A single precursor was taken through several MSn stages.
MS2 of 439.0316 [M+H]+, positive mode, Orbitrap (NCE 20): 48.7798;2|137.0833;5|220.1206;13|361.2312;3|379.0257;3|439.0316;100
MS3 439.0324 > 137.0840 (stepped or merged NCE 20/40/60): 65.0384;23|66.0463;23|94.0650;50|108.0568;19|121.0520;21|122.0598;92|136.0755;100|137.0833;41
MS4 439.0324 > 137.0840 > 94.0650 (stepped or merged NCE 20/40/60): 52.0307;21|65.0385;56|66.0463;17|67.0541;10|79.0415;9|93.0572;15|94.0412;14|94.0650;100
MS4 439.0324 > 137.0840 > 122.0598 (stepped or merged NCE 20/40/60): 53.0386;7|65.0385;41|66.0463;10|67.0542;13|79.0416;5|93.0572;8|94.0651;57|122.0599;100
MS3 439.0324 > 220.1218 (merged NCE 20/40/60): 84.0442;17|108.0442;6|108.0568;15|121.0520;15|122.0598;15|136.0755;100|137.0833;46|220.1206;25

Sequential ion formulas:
C18H20BrN2O4S+ -(C10H9BrNO3S)-> C8H11NO+ -(C2H3O)-> C6H8N+
C18H20BrN2O4S+ -(C10H9BrNO3S)-> C8H11NO+ -(CH3)-> C7H8NO+
C18H20BrN2O4S+ -(C6H4BrO2S)-> C12H16N2O2+
Anyone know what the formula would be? C18H19BrN2O4S. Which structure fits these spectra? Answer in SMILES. COc1ccc(N2CC(CNS(=O)(=O)c3ccc(Br)cc3)CC2=O)cc1.
